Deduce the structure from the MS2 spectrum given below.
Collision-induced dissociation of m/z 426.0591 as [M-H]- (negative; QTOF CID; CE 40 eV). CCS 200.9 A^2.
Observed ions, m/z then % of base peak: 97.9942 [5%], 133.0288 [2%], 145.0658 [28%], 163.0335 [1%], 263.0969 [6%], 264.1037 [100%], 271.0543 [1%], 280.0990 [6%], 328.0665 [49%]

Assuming [M-H]-, what neutral mass results? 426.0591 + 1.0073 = 427.0664 Da.
259 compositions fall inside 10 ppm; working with C20H17N3O4S2 (+0.8 ppm; RDBE 14).
Can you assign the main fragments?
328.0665 C17H14NO4S-, loss of C3H2N2S
264.1037 C17H14NO2-, loss of C3H2N2O2S2
263.0969 C17H13NO2-, loss of C3H3N2O2S2
145.0658 C10H9O-, loss of C10H7N3O3S2
97.9942 C3H2N2S-, loss of C17H14NO4S
Identification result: 2-ethyl-N-{4-[(1,3-thiazol-2-yl)sulfamoyl]phenyl}-1-benzofuran-3-carboxamide (C20H17N3O4S2) with SMILES CCc1oc2ccccc2c1C(=O)Nc1ccc(S(=O)(=O)Nc2nccs2)cc1.
